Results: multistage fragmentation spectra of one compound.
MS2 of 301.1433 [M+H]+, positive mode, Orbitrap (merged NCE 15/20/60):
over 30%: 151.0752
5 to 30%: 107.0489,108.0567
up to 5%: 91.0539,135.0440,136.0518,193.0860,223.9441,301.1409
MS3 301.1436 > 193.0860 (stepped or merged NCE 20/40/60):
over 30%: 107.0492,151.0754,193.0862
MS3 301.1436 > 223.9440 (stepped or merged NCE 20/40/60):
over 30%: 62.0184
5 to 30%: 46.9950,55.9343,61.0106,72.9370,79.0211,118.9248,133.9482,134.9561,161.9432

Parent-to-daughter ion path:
C18H21O4+ -(C7H8O)-> C11H13O3+
Formula: C18H20O4
Smiles: COc1ccc(C(=O)CCc2ccc(OC)c(OC)c2)cc1
